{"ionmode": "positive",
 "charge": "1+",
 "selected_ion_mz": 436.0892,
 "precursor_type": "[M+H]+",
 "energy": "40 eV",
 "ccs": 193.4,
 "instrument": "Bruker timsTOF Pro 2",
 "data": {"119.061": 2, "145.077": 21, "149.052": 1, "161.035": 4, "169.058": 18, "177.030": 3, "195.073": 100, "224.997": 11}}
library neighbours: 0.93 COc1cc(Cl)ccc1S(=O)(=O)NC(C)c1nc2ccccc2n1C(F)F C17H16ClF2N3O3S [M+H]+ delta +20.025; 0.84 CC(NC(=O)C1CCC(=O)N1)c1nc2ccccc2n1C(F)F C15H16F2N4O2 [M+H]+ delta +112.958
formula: C18H15F2N5O4S
groups: sulfonamide, benzene ring, imidazole, pyrimidine
name: N-{1-[1-(difluoromethyl)-1H-1,3-benzodiazol-2-yl]ethyl}-2,4-dioxo-1,2,3,4-tetrahydroquinazoline-6-sulfonamide
smiles: CC(NS(=O)(=O)c1ccc2[nH]c(=O)[nH]c(=O)c2c1)c1nc2ccccc2n1C(F)F
